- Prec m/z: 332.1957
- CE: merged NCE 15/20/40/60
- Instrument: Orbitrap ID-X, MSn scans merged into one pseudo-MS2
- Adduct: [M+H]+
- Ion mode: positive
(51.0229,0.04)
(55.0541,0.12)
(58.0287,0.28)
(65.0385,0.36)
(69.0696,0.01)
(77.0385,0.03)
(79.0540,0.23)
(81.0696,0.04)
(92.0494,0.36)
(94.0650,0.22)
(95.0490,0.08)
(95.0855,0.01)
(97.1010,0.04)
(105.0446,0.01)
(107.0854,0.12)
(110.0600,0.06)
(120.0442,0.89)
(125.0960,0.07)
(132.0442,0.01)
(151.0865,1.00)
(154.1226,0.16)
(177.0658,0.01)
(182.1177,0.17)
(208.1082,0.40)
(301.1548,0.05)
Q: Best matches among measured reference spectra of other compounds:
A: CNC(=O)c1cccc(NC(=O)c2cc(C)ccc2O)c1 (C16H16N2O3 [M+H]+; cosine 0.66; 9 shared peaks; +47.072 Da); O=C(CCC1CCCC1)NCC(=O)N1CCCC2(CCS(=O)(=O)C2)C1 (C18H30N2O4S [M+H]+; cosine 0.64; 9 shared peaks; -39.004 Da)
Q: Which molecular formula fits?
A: C18H25N3O3
Q: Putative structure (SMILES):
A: N(C(=O)CNC(=O)CCC1CCCC1)c1ccc(C(=O)NC)cc1
